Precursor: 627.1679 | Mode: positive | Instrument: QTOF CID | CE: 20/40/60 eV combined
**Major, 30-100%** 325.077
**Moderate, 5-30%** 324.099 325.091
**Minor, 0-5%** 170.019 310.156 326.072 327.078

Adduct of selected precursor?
[2M+Na]+
Formula:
C13H13F3N2O3
Main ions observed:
325.077 C13H13F3N2NaO3+, 170.019 C6H4F3NNa+
In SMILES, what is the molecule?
O=C(O)CC1CCCN1C(=O)c1ncccc1C(F)(F)F
